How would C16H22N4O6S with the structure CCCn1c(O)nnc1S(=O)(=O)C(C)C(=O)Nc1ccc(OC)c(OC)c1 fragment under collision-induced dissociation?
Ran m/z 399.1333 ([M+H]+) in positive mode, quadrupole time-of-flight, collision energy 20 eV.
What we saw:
major (> 30 %): [246.0550	154.0869 [C8H12NO2+]	399.1335 [C16H23N4O6S+]]
moderate (5–30 %): [208.0973 [C11H14NO3+]	204.0084	248.0516	209.1047	381.1230 [C16H21N4O5S+]]
